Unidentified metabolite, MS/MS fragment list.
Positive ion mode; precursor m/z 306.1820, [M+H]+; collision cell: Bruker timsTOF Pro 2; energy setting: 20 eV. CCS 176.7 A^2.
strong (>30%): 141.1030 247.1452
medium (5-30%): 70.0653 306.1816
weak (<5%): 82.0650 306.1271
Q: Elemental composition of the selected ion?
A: C16H24N3O3+
Q: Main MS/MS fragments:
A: 247.1452 C14H19N2O2+; 141.1030 C7H13N2O+; 70.0653 C4H8N+
Q: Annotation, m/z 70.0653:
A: C4H8N+
Q: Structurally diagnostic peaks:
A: 70.0653 = pyrrolinium (proline/pyrrolidine immonium)
Q: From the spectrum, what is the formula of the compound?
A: C16H23N3O3
Q: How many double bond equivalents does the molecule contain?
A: 7
Q: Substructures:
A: amide; methoxy; tertiary amine; benzene ring; pyrrolidine
Q: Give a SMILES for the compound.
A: C1CC(C(=O)NC)N(CC(=O)Nc2cc(C)ccc2OC)C1
